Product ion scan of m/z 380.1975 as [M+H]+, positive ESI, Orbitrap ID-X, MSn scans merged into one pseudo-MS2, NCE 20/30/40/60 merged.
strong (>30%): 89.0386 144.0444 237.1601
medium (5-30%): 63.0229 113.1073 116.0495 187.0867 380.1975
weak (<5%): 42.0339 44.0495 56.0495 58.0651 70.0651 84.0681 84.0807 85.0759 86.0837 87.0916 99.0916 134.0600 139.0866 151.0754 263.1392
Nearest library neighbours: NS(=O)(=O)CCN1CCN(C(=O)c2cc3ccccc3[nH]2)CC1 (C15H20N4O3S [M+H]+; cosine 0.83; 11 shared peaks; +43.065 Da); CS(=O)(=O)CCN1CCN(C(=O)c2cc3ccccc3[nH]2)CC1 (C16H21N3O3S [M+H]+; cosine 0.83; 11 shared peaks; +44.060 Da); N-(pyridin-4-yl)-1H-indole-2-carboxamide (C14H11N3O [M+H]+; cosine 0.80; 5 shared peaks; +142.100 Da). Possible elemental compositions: C15H25N9OS (-0.1 ppm), C22H25N3O3 (+1.7 ppm), C14H29N5O5S (+3.4 ppm), C16H26N7O2P (+4.4 ppm), C12H23F6N7 (-4.5 ppm); 31 CHNOPSFCl formulas within 5 ppm. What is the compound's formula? C22H25N3O3. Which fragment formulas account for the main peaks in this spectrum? 263.1392 C14H19N2O3+, 237.1601 C13H21N2O2+, 187.0867 C11H11N2O+, 144.0444 C9H6NO+, 116.0495 C8H6N+, 113.1073 C6H13N2+, 89.0386 C7H5+, 63.0229 C5H3+. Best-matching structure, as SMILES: COc1ccc(OCCN2CCN(C(=O)c3cc4ccccc4[nH]3)CC2)cc1.
